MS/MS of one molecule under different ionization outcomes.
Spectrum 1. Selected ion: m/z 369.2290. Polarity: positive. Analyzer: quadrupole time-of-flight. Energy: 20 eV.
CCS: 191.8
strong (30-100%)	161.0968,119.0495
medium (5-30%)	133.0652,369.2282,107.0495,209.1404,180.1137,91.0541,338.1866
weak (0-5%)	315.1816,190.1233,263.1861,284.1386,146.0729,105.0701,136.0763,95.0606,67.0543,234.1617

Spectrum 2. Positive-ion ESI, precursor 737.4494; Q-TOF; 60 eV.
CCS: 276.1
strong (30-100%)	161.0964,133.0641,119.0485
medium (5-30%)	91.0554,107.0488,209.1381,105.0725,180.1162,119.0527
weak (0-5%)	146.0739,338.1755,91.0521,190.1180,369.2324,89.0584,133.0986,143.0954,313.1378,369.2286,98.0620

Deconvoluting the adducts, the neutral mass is 368.2217 from 369.2290 as [M+H]+, 368.2211 from 737.4494 as [2M+H]+.
1. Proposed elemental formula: C21H28N4O2
2. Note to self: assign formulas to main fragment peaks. from the [2M+H]+ precursor, 180.1162 C9H14N3O+; 146.0739 C8H8N3+; 105.0725 C8H9+; 91.0554 C7H7+
3. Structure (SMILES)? CN1C(=O)CC(CNCc2ccccc2OCC2CC2)C1c1cnn(C)c1
